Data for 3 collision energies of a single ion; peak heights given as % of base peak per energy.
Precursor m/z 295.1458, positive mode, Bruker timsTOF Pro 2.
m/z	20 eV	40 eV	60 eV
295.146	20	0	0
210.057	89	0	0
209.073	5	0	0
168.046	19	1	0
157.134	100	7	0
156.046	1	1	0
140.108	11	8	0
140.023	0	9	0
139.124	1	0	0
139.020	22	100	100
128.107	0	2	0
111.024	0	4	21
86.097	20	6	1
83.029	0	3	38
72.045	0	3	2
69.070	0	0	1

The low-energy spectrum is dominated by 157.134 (C8H17N2O+), the high-energy spectrum by 139.020 (C7H4FO2+).
Which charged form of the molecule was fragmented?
[M+H]+
Give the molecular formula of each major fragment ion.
210.057 C10H9FNO3+; 168.046 C8H7FNO2+; 157.134 C8H17N2O+; 140.108 C8H14NO+; 139.020 C7H4FO2+; 111.024 C6H4FO+; 86.097 C5H12N+; 83.029 C5H4F+
What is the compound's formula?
C15H19FN2O3
So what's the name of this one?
N-cyclopentyl-3-[(4-fluoro-2-hydroxyphenyl)formamido]propanamide
Give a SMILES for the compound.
Fc1ccc(C(=O)NCCC(=O)NC2CCCC2)c(O)c1
